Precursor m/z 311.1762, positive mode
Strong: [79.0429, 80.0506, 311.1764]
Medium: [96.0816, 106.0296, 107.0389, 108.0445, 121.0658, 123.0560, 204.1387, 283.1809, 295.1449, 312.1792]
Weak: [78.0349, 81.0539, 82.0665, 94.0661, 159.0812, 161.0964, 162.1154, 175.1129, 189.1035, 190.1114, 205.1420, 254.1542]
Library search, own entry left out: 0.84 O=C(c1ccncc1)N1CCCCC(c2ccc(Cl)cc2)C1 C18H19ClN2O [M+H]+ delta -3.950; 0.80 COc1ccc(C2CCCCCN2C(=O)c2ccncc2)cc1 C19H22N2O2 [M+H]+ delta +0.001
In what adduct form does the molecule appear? [M+H]+
Composition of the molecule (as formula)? C19H22N2O2
Major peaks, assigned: 283.1809 C18H23N2O+; 204.1387 C13H18NO+; 121.0658 C8H9O+; 107.0389 C6H5NO+; 106.0296 C6H4NO+; 96.0816 C6H10N+; 80.0506 C5H6N+; 79.0429 C5H5N+
Marker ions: 121.0658 = methoxybenzyl
double_bond_equivalents: 10
Title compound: 4-{4-[(4-methoxyphenyl)methyl]piperidine-1-carbonyl}pyridine
Write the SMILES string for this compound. COc1ccc(CC2CCN(C(=O)c3ccncc3)CC2)cc1
Which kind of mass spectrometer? Bruker timsTOF Pro 2
Which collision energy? 40 eV
Collision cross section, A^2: 188.3
